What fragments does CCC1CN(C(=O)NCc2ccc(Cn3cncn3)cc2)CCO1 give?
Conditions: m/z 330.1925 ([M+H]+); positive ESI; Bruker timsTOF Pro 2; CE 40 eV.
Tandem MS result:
mz,rel_int,assignment
70.0287,13,C3H4NO+
72.0445,4,C3H6NO+
74.0603,11,C3H8NO+
91.0541,4,C7H7+
98.0968,7,C6H12N+
116.1074,100,C6H14NO+
142.0870,17,C7H12NO2+
146.0606,19,C9H8NO+
